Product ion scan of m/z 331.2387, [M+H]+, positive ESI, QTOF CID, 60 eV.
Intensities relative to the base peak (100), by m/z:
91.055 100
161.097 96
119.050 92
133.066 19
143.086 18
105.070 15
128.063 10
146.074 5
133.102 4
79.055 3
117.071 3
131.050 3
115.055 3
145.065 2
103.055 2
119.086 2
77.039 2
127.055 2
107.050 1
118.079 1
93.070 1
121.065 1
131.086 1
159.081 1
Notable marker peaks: 91.055 = benzyl/tropylium. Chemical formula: C20H30N2O2. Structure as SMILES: CCCC(=O)NC1CCCN(Cc2ccc3c(c2)CC(C)(C)O3)C1.
